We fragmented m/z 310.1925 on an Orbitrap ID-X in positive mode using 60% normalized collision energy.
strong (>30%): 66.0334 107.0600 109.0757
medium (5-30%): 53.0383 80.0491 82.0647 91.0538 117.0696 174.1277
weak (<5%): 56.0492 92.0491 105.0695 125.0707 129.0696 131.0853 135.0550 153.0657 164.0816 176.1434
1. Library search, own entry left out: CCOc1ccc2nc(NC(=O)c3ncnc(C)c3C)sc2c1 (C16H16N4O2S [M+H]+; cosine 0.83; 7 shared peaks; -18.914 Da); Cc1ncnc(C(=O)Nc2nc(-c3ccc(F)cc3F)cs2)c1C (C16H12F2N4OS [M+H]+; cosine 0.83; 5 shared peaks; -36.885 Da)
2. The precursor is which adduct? [M+H]+
3. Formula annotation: C19H23N3O
4. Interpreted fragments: 109.0757 C6H9N2+, 107.0600 C6H7N2+, 66.0334 C4H4N+
5. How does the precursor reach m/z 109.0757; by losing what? C13H15NO
6. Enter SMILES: Cc1ncnc(C(=O)N2CCC(Cc3ccccc3)CC2)c1C
